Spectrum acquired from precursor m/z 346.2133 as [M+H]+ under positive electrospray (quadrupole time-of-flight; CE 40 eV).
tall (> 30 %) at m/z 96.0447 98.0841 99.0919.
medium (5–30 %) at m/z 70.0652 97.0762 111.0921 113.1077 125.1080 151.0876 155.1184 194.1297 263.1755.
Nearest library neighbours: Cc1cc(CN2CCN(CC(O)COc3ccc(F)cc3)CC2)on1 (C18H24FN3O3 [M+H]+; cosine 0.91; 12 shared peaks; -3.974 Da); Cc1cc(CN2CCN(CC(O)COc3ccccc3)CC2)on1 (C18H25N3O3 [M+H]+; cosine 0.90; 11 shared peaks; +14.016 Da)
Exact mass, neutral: 345.2052
Formula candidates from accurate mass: C19H27N3O3 (+2.3 ppm), C17H29F2N3S (+2.9 ppm), C17H24FN7 (-4.9 ppm), C19H27F4N (-5.6 ppm), C17H26F3N3O (+9.3 ppm); 26 CHNOPSFCl formulas within 10 ppm
Molecular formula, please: C19H27N3O3
Precursor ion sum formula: C19H28N3O3+
Peak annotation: 194.1297 C10H16N3O+; 99.0919 C5H11N2+; 98.0841 C5H10N2+; 97.0762 C5H9N2+; 96.0447 C5H6NO+
Assigned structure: Cc1ccc(OCC(O)CN2CCN(Cc3cc(C)no3)CC2)cc1
